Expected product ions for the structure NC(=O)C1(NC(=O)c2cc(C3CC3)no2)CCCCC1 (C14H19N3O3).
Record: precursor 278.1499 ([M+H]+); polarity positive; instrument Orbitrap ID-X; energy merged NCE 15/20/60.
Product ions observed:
m/z,Height (%),Annotation
41.0386,5.6,C3H5+
53.0385,2.9,C4H5+
79.0541,7.3,C6H7+
80.0494,2.4,C5H6N+
81.0698,34.1,C6H9+
98.0964,2.1,C6H12N+
108.0443,4.8,C6H6NO+
136.0394,10.7,C7H6NO2+
153.0658,3.7,C7H9N2O2+
233.1285,100.0,C13H17N2O2+
261.1236,9.7,C14H17N2O3+
